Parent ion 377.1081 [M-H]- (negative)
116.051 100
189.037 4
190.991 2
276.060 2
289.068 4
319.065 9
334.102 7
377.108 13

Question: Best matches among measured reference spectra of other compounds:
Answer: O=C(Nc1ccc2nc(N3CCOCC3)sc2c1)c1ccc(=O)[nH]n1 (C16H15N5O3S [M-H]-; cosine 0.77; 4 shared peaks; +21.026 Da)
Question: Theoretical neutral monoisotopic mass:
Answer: 378.1150
Question: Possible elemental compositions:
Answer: C20H18N4O2S (+0.9 ppm), C27H19Cl (-5.7 ppm), C15H24FN2O4PS (-6.5 ppm), C19H23Cl2F3 (+6.6 ppm); 140 CHNOPSFCl formulas within 10 ppm
Question: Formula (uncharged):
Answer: C20H18N4O2S
Question: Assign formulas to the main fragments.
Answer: 334.102 C19H16N3OS-; 319.065 C17H11N4OS-; 116.051 C8H6N-
Question: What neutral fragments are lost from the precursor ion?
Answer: CHNO (isocyanic acid) to 334.102
Question: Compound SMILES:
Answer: O=C(Nc1ccc2nc(N3CCOCC3)sc2c1)c1cc2ccccc2[nH]1
Question: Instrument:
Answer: Bruker timsTOF Pro 2
Question: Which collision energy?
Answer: 40 eV
Question: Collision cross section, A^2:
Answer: 202.0
